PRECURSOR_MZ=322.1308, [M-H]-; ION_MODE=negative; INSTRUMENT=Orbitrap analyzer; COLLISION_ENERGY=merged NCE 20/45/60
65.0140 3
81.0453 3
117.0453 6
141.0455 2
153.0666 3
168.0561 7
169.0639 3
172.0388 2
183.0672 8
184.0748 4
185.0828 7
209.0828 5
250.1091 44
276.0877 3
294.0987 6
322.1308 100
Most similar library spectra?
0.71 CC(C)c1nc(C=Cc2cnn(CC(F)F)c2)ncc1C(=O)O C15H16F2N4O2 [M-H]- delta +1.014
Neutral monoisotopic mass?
323.1382
Candidate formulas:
C17H17N5O2 (-0.5 ppm), C14H21ClF3N3 (+1.4 ppm), C14H23F2NO3S (+4.3 ppm); 17 CHNOPSFCl formulas within 5 ppm
Give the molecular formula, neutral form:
C17H17N5O2
Structure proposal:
CCOC(=O)c1cnn(-c2cc(Nc3ccccc3)ncn2)c1C
